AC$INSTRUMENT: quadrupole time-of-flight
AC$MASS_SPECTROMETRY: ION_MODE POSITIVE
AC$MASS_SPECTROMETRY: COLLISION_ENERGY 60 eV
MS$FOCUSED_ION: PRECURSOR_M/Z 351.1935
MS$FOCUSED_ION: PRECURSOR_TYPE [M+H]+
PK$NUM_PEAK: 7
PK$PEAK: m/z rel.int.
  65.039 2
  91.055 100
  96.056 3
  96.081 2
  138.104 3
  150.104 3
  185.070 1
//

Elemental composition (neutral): C19H22N6O. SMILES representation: O=C(NCc1nnc2n1CCCCC2)c1cnn(Cc2ccccc2)c1.
